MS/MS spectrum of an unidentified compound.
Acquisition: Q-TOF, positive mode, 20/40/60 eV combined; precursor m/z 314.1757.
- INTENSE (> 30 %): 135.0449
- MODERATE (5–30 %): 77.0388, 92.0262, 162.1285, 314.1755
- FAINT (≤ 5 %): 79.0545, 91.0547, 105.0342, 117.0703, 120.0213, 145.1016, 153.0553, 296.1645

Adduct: [M+H]+
Formula: C19H23NO3
Name: N-(2-benzyl-3-hydroxy-2-methylpropyl)-2-methoxybenzamide
Smiles: COc1ccccc1C(=O)NCC(C)(CO)Cc1ccccc1
